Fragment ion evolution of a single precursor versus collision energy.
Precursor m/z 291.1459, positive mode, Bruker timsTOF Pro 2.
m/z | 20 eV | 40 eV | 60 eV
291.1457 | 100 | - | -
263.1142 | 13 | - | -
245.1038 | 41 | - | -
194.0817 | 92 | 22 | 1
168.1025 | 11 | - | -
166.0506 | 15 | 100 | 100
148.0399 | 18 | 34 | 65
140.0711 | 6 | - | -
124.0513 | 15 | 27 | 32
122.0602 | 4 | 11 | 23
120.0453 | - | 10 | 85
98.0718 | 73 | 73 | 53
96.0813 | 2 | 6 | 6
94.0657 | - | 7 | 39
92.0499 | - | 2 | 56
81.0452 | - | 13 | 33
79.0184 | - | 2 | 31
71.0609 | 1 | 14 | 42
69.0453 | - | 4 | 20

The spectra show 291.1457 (C14H19N4O3+) as the strongest signal at low energy, with 166.0506 (C8H8NO3+) taking its place at high energy.
Adduct: [M+H]+
Formula: C14H18N4O3
Smiles: CCOC(=O)c1c(C)[nH]c(C(=O)Nc2cnn(C)c2)c1C
